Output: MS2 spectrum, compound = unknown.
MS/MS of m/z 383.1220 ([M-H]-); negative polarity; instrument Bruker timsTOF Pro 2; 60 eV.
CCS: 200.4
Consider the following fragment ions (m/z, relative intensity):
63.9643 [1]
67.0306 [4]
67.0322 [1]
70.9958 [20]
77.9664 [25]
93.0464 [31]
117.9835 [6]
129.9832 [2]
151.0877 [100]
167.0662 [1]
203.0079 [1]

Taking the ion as [M-H]-, the neutral mass is 383.1220 + 1.0073 = 384.1293 Da.
Of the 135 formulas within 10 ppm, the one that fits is C16H24N4O3S2 (+0.8 ppm, RDBE 7).
Working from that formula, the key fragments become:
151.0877 C8H11N2O-, loss of C8H12N2O2S2
93.0464 C5H5N2-, loss of C11H18N2O3S2
77.9664 NO2S-, loss of C16H23N3OS
67.0306 C3H3N2-, loss of C13H20N2O3S2
Annotation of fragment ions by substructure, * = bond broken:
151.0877 *c1cnn(C2CCOCC2)c1
77.9664 *NS(*)(=O)=O
67.0306 *c1cnn(*)c1
These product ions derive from O=S(=O)(NCCc1csc(C(C)C)n1)c1cnn(C2CCOCC2)c1, molecular formula C16H24N4O3S2.
